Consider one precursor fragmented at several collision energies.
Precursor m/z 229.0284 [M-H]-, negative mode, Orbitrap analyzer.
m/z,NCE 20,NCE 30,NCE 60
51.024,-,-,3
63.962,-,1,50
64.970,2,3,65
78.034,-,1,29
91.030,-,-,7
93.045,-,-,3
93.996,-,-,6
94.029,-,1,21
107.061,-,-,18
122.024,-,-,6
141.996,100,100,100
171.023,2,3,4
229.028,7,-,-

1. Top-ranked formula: C8H10N2O4S
2. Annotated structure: CN(CC(=O)O)S(=O)(=O)c1cccnc1
